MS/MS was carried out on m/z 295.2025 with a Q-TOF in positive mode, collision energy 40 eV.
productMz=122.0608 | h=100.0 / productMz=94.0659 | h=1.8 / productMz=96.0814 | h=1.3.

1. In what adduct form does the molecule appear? [M+H]+
2. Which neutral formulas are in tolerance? C16H26N2O3 (+3.0 ppm), C14H23FN6 (-5.4 ppm), C16H29ClF2 (+9.0 ppm), C11H24F2N6O (-9.3 ppm); 14 CHNOPSFCl formulas within 10 ppm
3. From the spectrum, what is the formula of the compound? C16H26N2O3
4. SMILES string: CCOC(=O)CC(C)(NC(=O)c1ccn(C)c1C)C(C)C
